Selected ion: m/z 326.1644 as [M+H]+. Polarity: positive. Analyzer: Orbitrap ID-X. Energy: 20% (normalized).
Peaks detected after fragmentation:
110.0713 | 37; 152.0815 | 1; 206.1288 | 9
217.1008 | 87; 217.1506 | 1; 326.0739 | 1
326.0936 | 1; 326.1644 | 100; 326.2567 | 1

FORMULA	C14H23N5O2S
FRAGMENTS	217.1008 C9H17N2O2S+, 110.0713 C5H8N3+
SMILES	O=S(=O)(NC1CCCN(Cc2nnc3n2CCC3)C1)C1CC1
